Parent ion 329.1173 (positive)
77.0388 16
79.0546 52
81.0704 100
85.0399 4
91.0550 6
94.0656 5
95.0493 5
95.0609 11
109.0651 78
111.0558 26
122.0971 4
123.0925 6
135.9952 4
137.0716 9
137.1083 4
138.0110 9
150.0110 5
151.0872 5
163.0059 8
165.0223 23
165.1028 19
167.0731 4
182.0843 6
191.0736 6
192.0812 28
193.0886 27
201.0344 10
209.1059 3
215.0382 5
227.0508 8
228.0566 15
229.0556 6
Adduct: [M+H]+
Formula: C17H17ClN4O
Groups: aniline nitrogen; nitrile; benzene ring; pyrrolidine; aryl chloride
Smiles: Cc1nnc(C23CCCC2CN(c2cccc(Cl)c2C#N)C3)o1
Instrument: Bruker timsTOF Pro 2
Collision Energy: 60 eV
Ccs: 172.3
